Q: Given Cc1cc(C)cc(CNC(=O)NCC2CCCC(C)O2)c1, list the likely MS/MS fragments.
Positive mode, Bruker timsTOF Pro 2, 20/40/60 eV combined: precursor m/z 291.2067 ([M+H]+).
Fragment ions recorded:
(130.1232, 100)
(119.0860, 41)
(95.0859, 22)
(291.2072, 11)
(113.0965, 10)
(91.0546, 8)
(112.1125, 5)
(67.0545, 3)
(136.1124, 3)
(93.0701, 3)
(77.0387, 2)
(104.0622, 2)
(103.0546, 2)
(117.0700, 2)
Ion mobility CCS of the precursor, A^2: 172.7
